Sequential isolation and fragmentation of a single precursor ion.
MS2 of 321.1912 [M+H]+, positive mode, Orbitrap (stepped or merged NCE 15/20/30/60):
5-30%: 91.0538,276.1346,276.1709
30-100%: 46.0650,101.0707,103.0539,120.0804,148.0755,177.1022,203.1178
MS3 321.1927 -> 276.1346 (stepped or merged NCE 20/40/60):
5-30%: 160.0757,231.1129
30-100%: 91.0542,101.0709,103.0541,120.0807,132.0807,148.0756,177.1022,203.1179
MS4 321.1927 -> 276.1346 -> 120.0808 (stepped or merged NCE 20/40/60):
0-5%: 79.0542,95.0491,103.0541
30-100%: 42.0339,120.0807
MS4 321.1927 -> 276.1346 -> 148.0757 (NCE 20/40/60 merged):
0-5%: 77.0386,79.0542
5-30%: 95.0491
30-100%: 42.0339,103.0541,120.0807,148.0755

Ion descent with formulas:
C16H25N4O3+ -(C2H7N)-> C14H18N3O3+ -(C6H8N2O3)-> C8H10N+
C16H25N4O3+ -(C2H7N)-> C14H18N3O3+ -(C5H8N2O2)-> C9H10NO+
Question: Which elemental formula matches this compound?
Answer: C16H24N4O3
Question: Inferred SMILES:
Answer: CC(NC(=O)CNC(C)(C(N)=O)c1ccccc1)C(=O)N(C)C
